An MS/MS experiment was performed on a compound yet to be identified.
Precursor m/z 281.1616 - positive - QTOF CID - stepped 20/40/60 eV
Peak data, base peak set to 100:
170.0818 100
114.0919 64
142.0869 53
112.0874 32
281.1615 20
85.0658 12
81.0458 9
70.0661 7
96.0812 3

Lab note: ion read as [M+H]+, so M = 281.1616 - 1.0073 = 280.1543 Da.
Within 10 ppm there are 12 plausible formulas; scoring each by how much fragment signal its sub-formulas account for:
C10H21FN4O4 -1.3 ppm, 100%
C13H20N4O3 +2.8 ppm, 100%
C11H22F2N4S +3.6 ppm, 77%
C8H21ClN8O +5.8 ppm, 78%
C11H17FN8 -6.1 ppm, 77%
Tied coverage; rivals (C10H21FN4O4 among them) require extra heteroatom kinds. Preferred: C13H20N4O3, +2.8 ppm, RDBE 6.
Here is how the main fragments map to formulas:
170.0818 C8H12NO3+, loss of C5H9N3
142.0869 C7H12NO2+, loss of C6H9N3O
114.0919 C6H12NO+, loss of C7H9N3O2
112.0874 C5H10N3+, loss of C8H11NO3
85.0658 C5H9O+, loss of C8H12N4O2
Identified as CN(Cc1ncc[nH]1)C(=O)CN1CCCCC(O)C1=O (molecular formula C13H20N4O3).
